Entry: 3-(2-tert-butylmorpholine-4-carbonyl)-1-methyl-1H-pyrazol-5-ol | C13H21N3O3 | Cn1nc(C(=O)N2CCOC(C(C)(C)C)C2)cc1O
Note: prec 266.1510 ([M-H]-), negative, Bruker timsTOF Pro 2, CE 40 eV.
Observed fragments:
266.1508 100 C13H20N3O3-, 180.0772 40 C8H10N3O2-, 152.0811 33 C7H10N3O-, 141.0296 62, 125.0352 24 C5H5N2O2-, 123.0557 26, 110.0475 60 C5H6N2O-, 97.0393 52 C4H5N2O-
